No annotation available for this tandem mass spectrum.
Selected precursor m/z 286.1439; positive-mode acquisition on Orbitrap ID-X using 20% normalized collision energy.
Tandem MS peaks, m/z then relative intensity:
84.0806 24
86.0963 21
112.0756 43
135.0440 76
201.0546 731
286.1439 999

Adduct [M+H]+ -> M = 286.1439 - 1.0073 = 285.1366 Da
Filtering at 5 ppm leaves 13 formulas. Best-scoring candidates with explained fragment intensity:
C8H21FN5O3P +0.1 ppm, 92%
C17H19NO3 +0.5 ppm, 100%
C9H21ClFN5O2 -0.6 ppm, 87%
C15H21F2NS +1.2 ppm, 87%
C7H17F2N7O3 +1.9 ppm, 100%
Coverage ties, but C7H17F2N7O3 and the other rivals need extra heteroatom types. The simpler C17H19NO3 is right (+0.5 ppm; RDBE 9).
Fragment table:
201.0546 C12H9O3+, loss of piperidine (C5H11N)
135.0440 C8H7O2+, loss of C9H13NO
112.0756 C6H10NO+, loss of C11H10O2
Which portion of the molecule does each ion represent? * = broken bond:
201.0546 *C(=O)C=CC=Cc1ccc2c(c1)OCO2
112.0756 *C(=O)N1CCCCC1
Classification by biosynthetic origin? Alkaloids > Lysine alkaloids
The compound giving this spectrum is piperine, C17H19NO3, SMILES O=C(C=CC=Cc1ccc2c(c1)OCO2)N1CCCCC1.
